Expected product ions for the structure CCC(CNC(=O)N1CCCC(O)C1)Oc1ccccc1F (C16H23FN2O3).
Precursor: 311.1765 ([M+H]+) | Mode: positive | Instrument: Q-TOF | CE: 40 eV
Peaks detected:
**+++ (> 30 %)** 84.0813 [C5H10N+]
**++ (5–30 %)** 85.0653 [C5H9O+], 102.0918 [C5H12NO+], 128.0709 [C6H10NO2+]
**+ (≤ 5 %)** 67.0548 [C5H7+], 72.0815 [C4H10N+], 82.0660 [C5H8N+], 110.0607, 199.1446 [C10H19N2O2+]
